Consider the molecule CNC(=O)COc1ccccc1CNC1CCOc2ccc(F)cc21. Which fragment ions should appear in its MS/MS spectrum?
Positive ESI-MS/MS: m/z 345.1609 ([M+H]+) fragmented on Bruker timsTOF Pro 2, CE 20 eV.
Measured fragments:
strong (>30%): 151.0563 [C9H8FO+] 178.0869 195.1134 [C10H15N2O2+]
medium (5-30%): 345.1622 [C19H22FN2O3+]
weak (<5%): 123.0611 [C8H8F+]
Collision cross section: 177.5
